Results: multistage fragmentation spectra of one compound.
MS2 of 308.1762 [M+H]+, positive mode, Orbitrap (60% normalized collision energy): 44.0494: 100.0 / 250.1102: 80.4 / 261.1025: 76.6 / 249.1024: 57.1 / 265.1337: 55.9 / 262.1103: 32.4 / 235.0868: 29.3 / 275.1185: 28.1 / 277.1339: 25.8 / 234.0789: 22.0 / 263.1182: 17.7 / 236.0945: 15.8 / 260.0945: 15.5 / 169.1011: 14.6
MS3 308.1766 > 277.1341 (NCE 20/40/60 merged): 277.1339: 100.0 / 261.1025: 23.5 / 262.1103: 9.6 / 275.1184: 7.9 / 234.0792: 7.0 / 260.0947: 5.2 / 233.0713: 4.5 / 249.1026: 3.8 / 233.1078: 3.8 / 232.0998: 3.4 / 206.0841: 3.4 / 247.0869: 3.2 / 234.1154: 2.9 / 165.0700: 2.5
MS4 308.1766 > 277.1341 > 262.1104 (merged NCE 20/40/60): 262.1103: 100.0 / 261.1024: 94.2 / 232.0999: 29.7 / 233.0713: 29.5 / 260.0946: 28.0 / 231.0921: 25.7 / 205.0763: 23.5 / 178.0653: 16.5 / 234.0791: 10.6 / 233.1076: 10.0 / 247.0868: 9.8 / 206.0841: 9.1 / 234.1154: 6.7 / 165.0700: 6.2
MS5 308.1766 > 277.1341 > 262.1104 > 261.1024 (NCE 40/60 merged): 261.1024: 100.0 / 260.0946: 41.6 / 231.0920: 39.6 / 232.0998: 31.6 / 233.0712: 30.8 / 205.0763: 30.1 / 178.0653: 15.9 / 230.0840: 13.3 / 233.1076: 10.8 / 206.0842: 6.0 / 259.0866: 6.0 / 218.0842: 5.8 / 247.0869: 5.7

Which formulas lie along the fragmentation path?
C19H22N3O+ -(CH5N)-> C18H17N2O+ -(CH3)-> C17H14N2O+ -(H)-> C17H13N2O+
formula	C19H21N3O
name	Alcaftadine
smiles	CN1CCC(=C2c3ccccc3CCn3c(C=O)cnc32)CC1
